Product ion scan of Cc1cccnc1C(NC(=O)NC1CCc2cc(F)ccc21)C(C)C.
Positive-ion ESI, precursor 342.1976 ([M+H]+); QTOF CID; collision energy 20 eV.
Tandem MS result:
135.061,0.07 [C9H8F+] / 148.113,0.36
165.139,1.00 / 191.119,0.51 [C11H15N2O+]
208.145,0.05 [C11H18N3O+] / 342.198,0.04 [C20H25FN3O+]
Ion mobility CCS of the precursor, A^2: 183.3
